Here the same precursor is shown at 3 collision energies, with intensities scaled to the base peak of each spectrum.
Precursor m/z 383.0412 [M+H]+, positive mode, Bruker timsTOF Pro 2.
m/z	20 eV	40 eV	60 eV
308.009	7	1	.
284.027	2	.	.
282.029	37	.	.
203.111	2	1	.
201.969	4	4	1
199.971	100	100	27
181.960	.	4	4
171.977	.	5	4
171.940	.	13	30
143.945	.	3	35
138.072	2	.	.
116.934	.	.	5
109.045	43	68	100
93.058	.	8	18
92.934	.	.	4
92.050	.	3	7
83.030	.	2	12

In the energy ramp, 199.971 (C7H7BrNO+) starts as the base peak and 109.045 (C7H6F+) ends as it.
Formula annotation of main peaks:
199.971 C7H7BrNO+, 143.945 C4H3BrN+, 109.045 C7H6F+
Neutral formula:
C16H16BrFN2O3
Output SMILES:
CCn1cc(Br)cc1C(=O)N(CC(=O)O)Cc1ccc(F)cc1
Compound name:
2-[1-(4-bromo-1-ethyl-1H-pyrrol-2-yl)-N-[(4-fluorophenyl)methyl]formamido]acetic acid
